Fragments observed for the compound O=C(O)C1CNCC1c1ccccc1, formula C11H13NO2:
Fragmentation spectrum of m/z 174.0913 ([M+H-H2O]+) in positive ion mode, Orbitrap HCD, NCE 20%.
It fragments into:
mz[117.070]=0.06 / mz[129.070]=0.26 / mz[131.085]=0.05 / mz[145.065]=0.44 / mz[156.081]=0.04 / mz[174.091]=1.00
